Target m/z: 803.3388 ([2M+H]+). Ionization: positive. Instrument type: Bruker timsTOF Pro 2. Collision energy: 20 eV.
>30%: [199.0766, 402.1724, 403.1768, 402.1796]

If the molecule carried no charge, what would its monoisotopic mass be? 401.1661. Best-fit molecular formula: C22H27NO4S. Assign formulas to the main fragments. 402.1724 C22H28NO4S+; 199.0766 C13H11O2+. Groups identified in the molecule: amide; sulfone; benzene ring; furan. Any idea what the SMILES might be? Cc1oc(-c2ccccc2)c(C(=O)N2CCS(=O)(=O)C3(CCCCC3)C2)c1C. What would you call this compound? 4-(4,5-dimethyl-2-phenylfuran-3-carbonyl)-1lambda6-thia-4-azaspiro[5.5]undecane-1,1-dione.
